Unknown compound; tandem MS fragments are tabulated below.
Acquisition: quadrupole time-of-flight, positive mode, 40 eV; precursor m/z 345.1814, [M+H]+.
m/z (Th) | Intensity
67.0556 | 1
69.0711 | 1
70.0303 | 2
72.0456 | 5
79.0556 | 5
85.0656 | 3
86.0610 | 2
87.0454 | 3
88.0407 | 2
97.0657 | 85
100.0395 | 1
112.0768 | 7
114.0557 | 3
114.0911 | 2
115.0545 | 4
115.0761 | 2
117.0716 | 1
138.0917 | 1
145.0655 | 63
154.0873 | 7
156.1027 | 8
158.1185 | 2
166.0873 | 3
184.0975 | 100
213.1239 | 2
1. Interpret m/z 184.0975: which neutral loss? C10H11NO
2. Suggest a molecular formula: C19H24N2O4
3. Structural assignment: Cc1oc2ccccc2c1CNC(=O)N1CCOC2(CCCOC2)C1
